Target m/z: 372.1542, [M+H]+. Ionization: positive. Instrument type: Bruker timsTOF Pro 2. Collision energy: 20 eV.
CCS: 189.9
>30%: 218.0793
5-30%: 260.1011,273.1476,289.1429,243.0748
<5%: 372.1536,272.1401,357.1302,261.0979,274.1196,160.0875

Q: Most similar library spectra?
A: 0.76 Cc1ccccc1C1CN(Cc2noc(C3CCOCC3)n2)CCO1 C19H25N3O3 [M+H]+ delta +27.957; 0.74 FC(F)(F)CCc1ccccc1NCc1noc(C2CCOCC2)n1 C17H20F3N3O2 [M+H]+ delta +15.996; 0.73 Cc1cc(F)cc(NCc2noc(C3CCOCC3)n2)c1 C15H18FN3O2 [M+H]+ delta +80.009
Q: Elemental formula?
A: C17H20F3N3O3
Q: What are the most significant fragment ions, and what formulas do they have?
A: 357.1302 C16H18F3N3O3+; 260.1011 C11H13F3N3O+; 218.0793 C10H11F3NO+
Q: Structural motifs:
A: aniline nitrogen, benzene ring, trifluoromethyl
Q: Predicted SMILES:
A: Cc1ccc(NCc2noc(C3CCOCC3)n2)c(OCC(F)(F)F)c1
